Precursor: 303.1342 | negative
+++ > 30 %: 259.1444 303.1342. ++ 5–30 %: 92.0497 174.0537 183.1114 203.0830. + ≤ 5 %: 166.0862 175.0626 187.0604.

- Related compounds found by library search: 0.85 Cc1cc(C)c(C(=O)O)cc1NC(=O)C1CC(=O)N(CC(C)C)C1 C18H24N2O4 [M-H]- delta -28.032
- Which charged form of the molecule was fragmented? [M-H]-
- Exact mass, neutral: 304.1423
- Which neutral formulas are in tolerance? C9H17FN8O3 (+2.3 ppm), C16H20N2O4 (-2.7 ppm), C15H25ClO4 (-8.7 ppm); 30 CHNOPSFCl formulas within 10 ppm
- Write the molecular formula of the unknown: C16H20N2O4
- Give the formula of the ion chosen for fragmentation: C16H19N2O4-
- Top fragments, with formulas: 259.1444 C15H19N2O2-, 203.0830 C11H11N2O2-, 183.1114 C9H15N2O2-, 174.0537 C10H8NO2-, 92.0497 C6H6N-
- What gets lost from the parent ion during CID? CO2 (carbon dioxide) to 259.1444
- Anyone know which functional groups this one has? carboxylic acid, amide, lactam, benzene ring
- Molecular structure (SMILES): CC(C)CN1CC(C(=O)Nc2cccc(C(=O)O)c2)CC1=O
- Instrument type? Bruker timsTOF Pro 2
- CE: 20 eV
- CCS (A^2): 185.4
